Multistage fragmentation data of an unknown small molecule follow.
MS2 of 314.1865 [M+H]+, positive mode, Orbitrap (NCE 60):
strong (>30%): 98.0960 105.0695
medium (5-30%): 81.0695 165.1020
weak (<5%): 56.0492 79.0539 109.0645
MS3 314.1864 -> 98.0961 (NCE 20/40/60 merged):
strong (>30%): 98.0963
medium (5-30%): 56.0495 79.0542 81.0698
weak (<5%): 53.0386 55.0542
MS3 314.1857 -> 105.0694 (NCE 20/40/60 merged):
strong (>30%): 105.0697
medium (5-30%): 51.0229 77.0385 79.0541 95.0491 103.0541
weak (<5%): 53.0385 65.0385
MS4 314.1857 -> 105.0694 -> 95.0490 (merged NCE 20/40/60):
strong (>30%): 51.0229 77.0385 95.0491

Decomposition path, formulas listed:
C18H24N3O2+ -(C12H12N2O2)-> C6H12N+
C18H24N3O2+ -(C10H15N3O2)-> C8H9+
formula: C18H23N3O2
smiles: C1CCCCC1(NC(=O)Cc1ccccc1C)c1nc(C)no1
